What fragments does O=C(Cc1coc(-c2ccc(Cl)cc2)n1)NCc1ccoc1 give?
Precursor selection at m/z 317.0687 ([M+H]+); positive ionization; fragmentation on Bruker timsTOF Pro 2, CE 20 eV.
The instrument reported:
81.0338 999 C5H5O+
98.0609 28 C5H8NO+
107.0489 22
135.0441 26
138.9952 23
192.0211 28 C10H7ClNO+
220.0166 40 C11H7ClNO2+
244.0528 24
249.0424 54 C12H10ClN2O2+
272.0477 325
300.0423 209 C16H11ClNO3+
317.0689 448 C16H14ClN2O3+
